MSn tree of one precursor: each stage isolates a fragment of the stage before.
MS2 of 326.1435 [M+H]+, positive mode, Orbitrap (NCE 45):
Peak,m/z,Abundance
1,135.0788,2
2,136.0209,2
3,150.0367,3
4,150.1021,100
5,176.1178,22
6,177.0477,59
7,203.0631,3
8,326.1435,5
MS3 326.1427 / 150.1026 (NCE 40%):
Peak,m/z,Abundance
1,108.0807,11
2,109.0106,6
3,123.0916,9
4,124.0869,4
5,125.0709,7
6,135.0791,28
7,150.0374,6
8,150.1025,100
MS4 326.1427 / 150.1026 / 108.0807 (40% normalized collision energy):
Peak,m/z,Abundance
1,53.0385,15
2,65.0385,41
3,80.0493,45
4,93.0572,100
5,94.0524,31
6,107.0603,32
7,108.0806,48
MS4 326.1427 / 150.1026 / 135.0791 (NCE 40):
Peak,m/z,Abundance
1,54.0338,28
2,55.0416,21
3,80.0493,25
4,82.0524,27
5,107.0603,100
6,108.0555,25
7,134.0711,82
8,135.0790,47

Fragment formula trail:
C17H20N5S+, minus C9H8N2S gives C8H12N3+, minus CH2N2 gives C7H10N+
C17H20N5S+, minus C9H8N2S gives C8H12N3+, minus CH3 gives C7H9N3+
State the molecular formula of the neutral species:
C17H19N5S
SMILES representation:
c1(N2CCN(c3nc4ccccc4s3)CC2)ncc(CC)cn1
